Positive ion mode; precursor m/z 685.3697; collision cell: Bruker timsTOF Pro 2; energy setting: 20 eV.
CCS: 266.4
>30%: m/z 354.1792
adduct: [2M+Na]+
neutral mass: 331.1896
formula: C18H25N3O3
fragments: 354.1792 C18H25N3NaO3+
